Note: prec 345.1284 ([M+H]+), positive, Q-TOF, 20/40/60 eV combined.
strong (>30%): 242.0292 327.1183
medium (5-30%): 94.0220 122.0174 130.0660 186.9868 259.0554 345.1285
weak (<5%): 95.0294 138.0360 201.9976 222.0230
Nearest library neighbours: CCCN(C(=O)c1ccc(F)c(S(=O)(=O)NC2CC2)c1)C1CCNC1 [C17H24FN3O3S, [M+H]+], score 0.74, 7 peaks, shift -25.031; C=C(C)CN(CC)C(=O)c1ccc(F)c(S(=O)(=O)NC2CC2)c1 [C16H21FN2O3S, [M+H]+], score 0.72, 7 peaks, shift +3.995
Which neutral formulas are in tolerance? C15H21FN2O4S (+1.5 ppm), C13H23F3N2OS2 (+2.1 ppm), C10H22ClFN6O2S (+4.0 ppm), C12H20ClF3N4O2 (-4.5 ppm), C12H17FN6O5 (-9.7 ppm); 80 CHNOPSFCl formulas within 10 ppm
Formula: C15H21FN2O4S
Assign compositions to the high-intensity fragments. 327.1183 C15H20FN2O3S+, 259.0554 C10H12FN2O3S+, 242.0292 C10H9FNO3S+, 186.9868 C7H4FO3S+, 94.0220 C6H3F+
Structure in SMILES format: CCCC(O)CNC(=O)c1ccc(F)c(S(=O)(=O)NC2CC2)c1
